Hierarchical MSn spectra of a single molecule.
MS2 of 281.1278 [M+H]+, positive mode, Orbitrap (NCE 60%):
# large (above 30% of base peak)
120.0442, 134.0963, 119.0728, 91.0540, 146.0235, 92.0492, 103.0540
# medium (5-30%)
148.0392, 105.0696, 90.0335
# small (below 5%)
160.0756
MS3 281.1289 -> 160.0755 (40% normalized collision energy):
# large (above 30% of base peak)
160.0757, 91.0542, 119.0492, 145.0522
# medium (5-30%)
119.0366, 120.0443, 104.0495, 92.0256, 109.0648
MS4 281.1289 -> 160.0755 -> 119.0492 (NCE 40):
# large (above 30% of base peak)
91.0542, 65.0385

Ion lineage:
C17H17N2O2+ -(C7H7NO)-> C10H10NO+ -(C2H3N)-> C8H7O+
{"formula": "C17H16N2O2", "class": "Benzodiazepines / 1,4-benzodiazepines", "smiles": "CN1C(=O)c2ccccc2NC(=O)C1Cc1ccccc1", "name": "cyclopeptine"}
